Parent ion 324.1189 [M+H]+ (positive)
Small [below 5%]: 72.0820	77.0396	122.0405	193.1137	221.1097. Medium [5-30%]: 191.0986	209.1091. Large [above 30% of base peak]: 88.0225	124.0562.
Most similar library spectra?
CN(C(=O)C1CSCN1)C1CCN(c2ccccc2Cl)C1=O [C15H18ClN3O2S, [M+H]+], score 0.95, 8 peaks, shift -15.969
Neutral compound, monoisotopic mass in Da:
323.1104
Elemental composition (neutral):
C15H18FN3O2S
Elemental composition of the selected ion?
C15H19FN3O2S+
Fragmentation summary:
191.0986 C11H12FN2+; 124.0562 C7H7FN+; 88.0225 C3H6NS+
Candidate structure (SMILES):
Fc1ccccc1N1CCC(N(C)C(=O)C2CSCN2)C1=O
Annotated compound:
N-[1-(2-fluorophenyl)-2-oxopyrrolidin-3-yl]-N-methyl-1,3-thiazolidine-4-carboxamide
Instrument:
Bruker timsTOF Pro 2
CE:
40 eV
CCS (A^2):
170.8
